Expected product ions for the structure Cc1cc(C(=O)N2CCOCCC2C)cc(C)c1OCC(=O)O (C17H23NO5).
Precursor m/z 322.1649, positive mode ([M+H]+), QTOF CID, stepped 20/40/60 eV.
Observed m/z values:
tall (>30%)	149.0604 [C9H9O2+] / 207.0660 [C11H11O4+]
medium (5-30%)	91.0549 [C7H7+] / 120.0574 [C8H8O+] / 121.0652 [C8H9O+] / 322.1657 [C17H24NO5+]
short (<5%)	77.0393 [C6H5+] / 93.0706 [C7H9+] / 137.0601 [C8H9O2+] / 148.0524 [C9H8O2+]
Ion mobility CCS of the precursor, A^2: 178.2
